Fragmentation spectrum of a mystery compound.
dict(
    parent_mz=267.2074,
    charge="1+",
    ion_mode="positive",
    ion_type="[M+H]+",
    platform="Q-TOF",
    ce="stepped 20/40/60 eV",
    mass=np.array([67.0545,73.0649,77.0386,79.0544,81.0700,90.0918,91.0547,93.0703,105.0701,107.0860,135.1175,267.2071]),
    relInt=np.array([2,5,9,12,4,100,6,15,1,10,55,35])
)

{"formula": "C15H26N2O2", "smiles": "CC(C)(CO)NC(=O)NC12CC3CC(CC(C3)C1)C2"}
